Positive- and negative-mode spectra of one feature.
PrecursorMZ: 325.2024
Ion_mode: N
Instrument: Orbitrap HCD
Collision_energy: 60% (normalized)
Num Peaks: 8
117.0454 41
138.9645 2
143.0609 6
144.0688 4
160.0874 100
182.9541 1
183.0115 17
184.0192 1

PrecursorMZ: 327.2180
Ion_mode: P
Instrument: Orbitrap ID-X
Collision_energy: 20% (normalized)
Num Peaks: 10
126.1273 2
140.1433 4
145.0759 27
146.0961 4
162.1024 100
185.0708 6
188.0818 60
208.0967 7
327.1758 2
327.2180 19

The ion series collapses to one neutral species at 326.2097 from 325.2024 as [M-H]-; 326.2107 from 327.2180 as [M+H]+.
Which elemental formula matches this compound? C19H26N4O
Exercise: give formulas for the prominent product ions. from the [M-H]- precursor, 160.0874 C9H10N3-; 144.0688 C9H8N2-; 143.0609 C9H7N2-; 117.0454 C7H5N2-
Structure, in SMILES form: CC(NC(=O)NC1CCC2CCCC2C1)c1nc2ccccc2[nH]1
